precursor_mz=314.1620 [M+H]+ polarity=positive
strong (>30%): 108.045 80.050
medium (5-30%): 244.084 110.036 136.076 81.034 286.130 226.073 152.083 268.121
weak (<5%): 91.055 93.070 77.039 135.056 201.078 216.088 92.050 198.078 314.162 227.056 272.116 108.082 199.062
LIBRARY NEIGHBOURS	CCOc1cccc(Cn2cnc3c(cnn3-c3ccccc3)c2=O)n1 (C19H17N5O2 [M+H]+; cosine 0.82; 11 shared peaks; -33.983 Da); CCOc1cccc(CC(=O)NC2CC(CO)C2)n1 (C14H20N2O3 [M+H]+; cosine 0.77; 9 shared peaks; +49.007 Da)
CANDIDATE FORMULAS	C16H19N5O2 (+2.7 ppm), C10H21F2N5O4 (-4.6 ppm), C11H25FN3O4P (-6.2 ppm), C15H23NO6 (+7.0 ppm), C10H24ClN5O4 (+9.7 ppm); 27 CHNOPSFCl formulas within 10 ppm
FORMULA	C16H19N5O2
FRAGMENTS	286.130 C14H16N5O2+; 268.121 C14H14N5O+; 244.084 C11H10N5O2+; 226.073 C11H8N5O+; 136.076 C8H10NO+; 108.045 C6H6NO+; 80.050 C5H6N+; 77.039 C6H5+
GROUPS	pyridine, pyrazole, pyrimidine
SMILES	CCOc1cccc(Cn2cnc3c(cnn3C(C)C)c2=O)n1
INSTRUMENT	Bruker timsTOF Pro 2
COLLISION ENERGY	40 eV
CCS	175.3
